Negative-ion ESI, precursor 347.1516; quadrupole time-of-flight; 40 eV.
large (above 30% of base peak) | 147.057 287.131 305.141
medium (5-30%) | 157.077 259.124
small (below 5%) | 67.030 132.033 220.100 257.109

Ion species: [M-H]-
Molecular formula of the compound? C20H20N4O2
Translate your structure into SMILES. CC(=O)Nc1ccc(C)cc1NC(=O)c1ccc(Cn2cccn2)cc1
